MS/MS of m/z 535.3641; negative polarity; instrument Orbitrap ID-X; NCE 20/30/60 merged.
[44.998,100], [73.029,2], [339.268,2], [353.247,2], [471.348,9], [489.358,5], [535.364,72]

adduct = [M+HCOO]-
neutral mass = 490.3658
formula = C30H50O5
smiles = C(C)(C)(O)C(O)C(O)CC(C)C1=C2CC(O)C3C4(C)CCC(=O)C(C)(C)C4CCC3(C)C2(C)CC1
name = Alisol A
main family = Alismataceae
